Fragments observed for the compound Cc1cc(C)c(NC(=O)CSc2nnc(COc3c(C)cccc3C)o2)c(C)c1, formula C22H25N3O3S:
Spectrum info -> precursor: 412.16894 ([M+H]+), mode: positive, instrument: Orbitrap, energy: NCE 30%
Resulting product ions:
MZ & Height & Ion \\
121.06478 & 0.72 & C8H9O+ \\
134.09645 & 0.47 & C9H12N+ \\
135.08045 & 0.23 & C9H11O+ \\
135.10427 & 0.24 & C9H13N+ \\
160.07573 & 0.51 & C10H10NO+ \\
174.09147 & 0.26 & C11H12NO+ \\
175.09940 & 0.18 & C11H13NO+ \\
177.11495 & 1.00 & C11H15NO+ \\
208.07927 & 0.20 & C11H14NOS+ \\
236.07431 & 0.15 &  \\
258.12387 & 0.27 &  \\
291.10401 & 0.49 &  \\
